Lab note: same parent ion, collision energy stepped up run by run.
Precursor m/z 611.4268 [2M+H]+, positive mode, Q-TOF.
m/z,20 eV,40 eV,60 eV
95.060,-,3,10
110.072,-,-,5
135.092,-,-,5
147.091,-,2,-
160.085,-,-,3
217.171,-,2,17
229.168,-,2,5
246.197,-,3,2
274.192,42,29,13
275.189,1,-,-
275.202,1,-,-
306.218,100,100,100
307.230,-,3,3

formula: C17H27N3O2
smiles: C1CCCCC1C1CC1CNC(=O)C(OC)c1cnn(C)c1
name: N-{[(1R,2S)-2-cyclohexylcyclopropyl]methyl}-2-methoxy-2-(1-methyl-1H-pyrazol-4-yl)acetamide
